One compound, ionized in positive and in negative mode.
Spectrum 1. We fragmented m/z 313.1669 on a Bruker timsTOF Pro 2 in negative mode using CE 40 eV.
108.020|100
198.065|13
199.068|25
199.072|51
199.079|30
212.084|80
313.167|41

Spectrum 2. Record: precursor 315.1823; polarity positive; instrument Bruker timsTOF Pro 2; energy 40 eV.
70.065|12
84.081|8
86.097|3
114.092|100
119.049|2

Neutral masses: 314.1742 from 313.1669 as [M-H]-; 314.1750 from 315.1823 as [M+H]+.
1. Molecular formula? C17H22N4O2
2. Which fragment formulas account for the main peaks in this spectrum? from the [M-H]- precursor, 108.020 C4H2N3O-
3. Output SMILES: Cc1ccccc1C(=O)Nc1cnn(CCN2CCOCC2)c1
